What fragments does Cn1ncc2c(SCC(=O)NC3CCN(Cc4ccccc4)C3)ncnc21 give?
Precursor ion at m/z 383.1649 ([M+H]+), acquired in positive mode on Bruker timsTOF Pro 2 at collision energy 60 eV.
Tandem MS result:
strong (>30%): 91.0549 133.0517 179.0396
weak (<5%): 65.0389 139.0202 207.0340
CCS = 194.9
